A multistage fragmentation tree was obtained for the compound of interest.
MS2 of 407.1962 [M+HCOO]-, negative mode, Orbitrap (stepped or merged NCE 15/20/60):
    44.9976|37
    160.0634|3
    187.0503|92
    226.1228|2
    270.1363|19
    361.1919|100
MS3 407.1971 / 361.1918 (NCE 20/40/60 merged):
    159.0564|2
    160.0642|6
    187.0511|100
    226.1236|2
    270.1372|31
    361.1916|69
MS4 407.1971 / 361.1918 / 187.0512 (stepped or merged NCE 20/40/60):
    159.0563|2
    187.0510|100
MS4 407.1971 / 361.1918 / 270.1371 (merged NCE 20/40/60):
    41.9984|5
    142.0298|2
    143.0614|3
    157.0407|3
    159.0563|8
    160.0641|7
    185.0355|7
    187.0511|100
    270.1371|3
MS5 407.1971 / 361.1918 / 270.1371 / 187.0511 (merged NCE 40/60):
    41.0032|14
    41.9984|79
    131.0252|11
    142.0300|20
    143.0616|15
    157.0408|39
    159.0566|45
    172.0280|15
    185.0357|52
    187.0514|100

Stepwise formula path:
C24H27N2O4-, minus CH2O2 gives C23H25N2O2-, minus C13H18 gives C10H7N2O2-
C24H27N2O4-, minus CH2O2 gives C23H25N2O2-, minus C7H7 gives C16H18N2O2-, minus C6H11 gives C10H7N2O2-
Question: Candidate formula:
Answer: C23H26N2O2
Question: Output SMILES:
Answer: N(C(=O)C1CCCCC1)c1ccc2c(c1)CCC(=O)N2Cc1ccccc1
